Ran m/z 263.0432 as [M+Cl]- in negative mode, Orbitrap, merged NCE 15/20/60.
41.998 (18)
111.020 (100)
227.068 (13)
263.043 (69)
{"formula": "C9H12N2O5", "diagnostic_ions": "41.998 = cyanate", "class": "Pyrimidine nucleosides / Pyrimidine 2-deoxyribonucleosides", "np_class": "Carbohydrates / Nucleosides", "name": "2'-DEOXYURIDINE", "smiles": "[nH]1c(=O)ccn(C2CC(O)C(CO)O2)c1=O"}
